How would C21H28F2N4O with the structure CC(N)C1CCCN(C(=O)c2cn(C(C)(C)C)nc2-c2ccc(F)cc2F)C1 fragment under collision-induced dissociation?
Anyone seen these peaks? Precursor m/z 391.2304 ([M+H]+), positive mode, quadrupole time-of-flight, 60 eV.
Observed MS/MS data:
<mass_to_charge>151.0363 152.0315 180.0263 207.0372</mass_to_charge>
<intensity>4.6 7.7 20.0 100.0</intensity>
<ann>"" "" "" "C10H5F2N2O+"</ann>
